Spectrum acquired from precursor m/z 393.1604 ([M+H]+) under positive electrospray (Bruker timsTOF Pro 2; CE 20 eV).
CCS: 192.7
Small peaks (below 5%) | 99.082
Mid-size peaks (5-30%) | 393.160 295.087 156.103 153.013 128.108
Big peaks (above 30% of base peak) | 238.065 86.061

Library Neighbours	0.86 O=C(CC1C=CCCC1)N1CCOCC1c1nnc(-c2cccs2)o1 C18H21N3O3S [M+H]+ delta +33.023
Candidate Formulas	C18H24N4O4S (+3.3 ppm), C11H29N4O7PS (+9.3 ppm), C16H23F3N4O2S (+9.5 ppm); 131 CHNOPSFCl formulas within 10 ppm
Formula	C18H24N4O4S
Fragments	295.087 C12H15N4O3S+, 156.103 C8H14NO2+, 153.013 C6H5N2OS+, 128.108 C7H14NO+, 99.082 C6H11O+, 86.061 C4H8NO+
Groups	amide; morpholine; thiophene
Smiles	CC(C)(C)CC(=O)NCC(=O)N1CCOCC1c1nnc(-c2cccs2)o1
Name	3,3-dimethyl-N-(2-oxo-2-{3-[5-(thiophen-2-yl)-1,3,4-oxadiazol-2-yl]morpholin-4-yl}ethyl)butanamide
